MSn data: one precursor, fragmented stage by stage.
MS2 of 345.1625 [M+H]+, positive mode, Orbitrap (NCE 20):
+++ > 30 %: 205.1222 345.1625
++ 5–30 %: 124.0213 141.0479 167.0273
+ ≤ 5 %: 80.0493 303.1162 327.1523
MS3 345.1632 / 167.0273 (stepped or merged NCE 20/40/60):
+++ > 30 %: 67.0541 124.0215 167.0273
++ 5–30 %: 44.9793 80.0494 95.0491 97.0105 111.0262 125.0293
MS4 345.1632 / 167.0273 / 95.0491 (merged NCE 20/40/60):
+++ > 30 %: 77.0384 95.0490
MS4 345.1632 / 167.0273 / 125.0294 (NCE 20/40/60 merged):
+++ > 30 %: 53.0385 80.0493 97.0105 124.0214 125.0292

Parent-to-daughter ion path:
C19H25N2O2S+, minus C12H18O gives C7H7N2OS+, minus CNO gives C6H7NS+
FORMULA	C19H24N2O2S
SMILES	Cc1ccsc1C=NNC(=O)c1cc(C(C)C)cc(C(C)C)c1O
